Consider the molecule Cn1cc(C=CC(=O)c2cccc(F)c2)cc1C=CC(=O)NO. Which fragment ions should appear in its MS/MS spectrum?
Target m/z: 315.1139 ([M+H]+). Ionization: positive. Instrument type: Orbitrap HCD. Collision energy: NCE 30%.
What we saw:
# TALL, above 30% of base peak
123.0236 [C7H4FO+]	282.0928 [C17H13FNO2+]
# MEDIUM, 5-30%
144.0440	175.0863 [C10H11N2O+]	237.0950 [C16H12FN+]
# SHORT, below 5%
254.0978 [C16H13FNO+]	267.0691 [C16H10FNO2+]	175.0553	240.0822 [C15H11FNO+]	297.1038 [C17H14FN2O2+]	315.1148 [C17H16FN2O3+]	236.0871 [C16H11FN+]
